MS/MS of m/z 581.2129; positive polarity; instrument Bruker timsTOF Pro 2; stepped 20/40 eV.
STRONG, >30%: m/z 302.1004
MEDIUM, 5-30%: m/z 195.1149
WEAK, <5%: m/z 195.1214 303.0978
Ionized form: [2M+Na]+
Molecular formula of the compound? C14H17NO5
Fragment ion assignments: 302.1004 C14H17NNaO5+
Putative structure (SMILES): COCc1ccc(C(=O)N2CCOC(C(=O)O)C2)cc1
